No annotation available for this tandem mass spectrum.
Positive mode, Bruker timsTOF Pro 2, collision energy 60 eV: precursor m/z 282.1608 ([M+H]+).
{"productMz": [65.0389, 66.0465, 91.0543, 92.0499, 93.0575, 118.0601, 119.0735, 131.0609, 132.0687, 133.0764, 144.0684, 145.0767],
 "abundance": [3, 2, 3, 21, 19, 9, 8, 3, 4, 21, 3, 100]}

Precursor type [M+H]+; M(neutral) = 282.1608 - 1.0073 = 281.1535 Da.
formula_candidates=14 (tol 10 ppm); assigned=C17H19N3O; error=+2.5 ppm; rdbe=10
The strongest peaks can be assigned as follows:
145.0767 C9H9N2+, loss of C8H11NO
144.0684 C9H8N2+, loss of C8H12NO
133.0764 C8H9N2+, loss of C9H11NO
132.0687 C8H8N2+, loss of C9H12NO
131.0609 C8H7N2+, loss of C9H13NO
119.0735 C8H9N+, loss of C9H11N2O
93.0575 C6H7N+, loss of C11H13N2O
92.0499 C6H6N+, loss of C11H14N2O
Substructures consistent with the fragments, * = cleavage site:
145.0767 *Cc1cnc2cc(C)ccn12
144.0684 *Cc1cnc2cc(C)ccn12
133.0764 *c1cnc2cc(C)ccn12
132.0687 *c1cnc2cc(C)ccn12
Identified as Cc1ccn2c(CNc3ccc(CCO)cc3)cnc2c1 (molecular formula C17H19N3O).
